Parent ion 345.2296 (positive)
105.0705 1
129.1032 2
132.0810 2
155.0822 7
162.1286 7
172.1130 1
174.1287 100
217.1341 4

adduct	[M+H]+
candidate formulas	C17H33N2O3P (-1.6 ppm), C19H28N4O2 (+3.2 ppm), C13H30F2N4O4 (-3.5 ppm); 21 CHNOPSFCl formulas within 10 ppm
formula	C19H28N4O2
fragments	174.1287 C12H16N+; 162.1286 C11H16N+; 155.0822 C7H11N2O2+
smiles	Cc1ccc(CNC(=O)NCC(=O)N2CCCC2)c(N2CCCC2)c1
name	1-{[4-methyl-2-(pyrrolidin-1-yl)phenyl]methyl}-3-[2-oxo-2-(pyrrolidin-1-yl)ethyl]urea
instrument	Bruker timsTOF Pro 2
collision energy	40 eV
ccs	187.5
